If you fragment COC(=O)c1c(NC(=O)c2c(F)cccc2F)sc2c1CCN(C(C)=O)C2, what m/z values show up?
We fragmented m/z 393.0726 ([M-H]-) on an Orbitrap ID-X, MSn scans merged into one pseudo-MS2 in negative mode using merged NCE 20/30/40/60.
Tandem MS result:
- Strong (>30%): 73.0083 [C6H-]; 93.0146 [C6H2F-]; 113.0207 [C6H3F2-]
- Medium (5-30%): 117.0459; 177.0127 [C8H5N2OS-]; 219.0232 [C10H7N2O2S-]; 393.0727 [C18H15F2N2O4S-]
- Weak (<5%): 44.9978 [CHO2-]; 72.0005 [C6-]; 159.0564; 174.9971; 176.0049 [C8H4N2OS-]; 251.0486 [C11H11N2O3S-]; 322.0339
